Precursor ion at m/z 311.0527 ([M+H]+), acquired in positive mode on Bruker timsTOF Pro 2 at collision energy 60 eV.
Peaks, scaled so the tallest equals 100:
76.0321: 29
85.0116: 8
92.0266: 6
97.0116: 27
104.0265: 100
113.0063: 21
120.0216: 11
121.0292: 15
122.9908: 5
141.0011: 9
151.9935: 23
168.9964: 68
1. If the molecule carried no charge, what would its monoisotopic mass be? 310.0446
2. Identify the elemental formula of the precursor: C13H15N2O3S2+
3. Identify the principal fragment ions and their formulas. 168.9964 C7H5O3S+; 151.9935 C7H4O2S+; 141.0011 C6H5O2S+; 122.9908 C6H3OS+; 113.0063 C5H5OS+; 104.0265 C7H4O+; 97.0116 C5H5S+; 76.0321 C6H4+
4. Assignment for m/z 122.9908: C6H3OS+
5. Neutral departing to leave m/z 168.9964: C6H10N2S
6. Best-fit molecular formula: C13H14N2O3S2
7. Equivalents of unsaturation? 8
8. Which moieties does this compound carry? benzene ring, thiazole
9. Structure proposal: CCS(=O)(=O)c1ccccc1C(=O)N=c1sccn1C
